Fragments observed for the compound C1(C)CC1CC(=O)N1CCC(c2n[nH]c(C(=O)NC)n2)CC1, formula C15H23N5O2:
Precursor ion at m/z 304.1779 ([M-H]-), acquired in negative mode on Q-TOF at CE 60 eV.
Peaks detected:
```text
151.099 | 100 <C7H11N4->
107.046 | 25
94.042 | 8 <C4H4N3->
122.062 | 4 <C7H8NO->
```
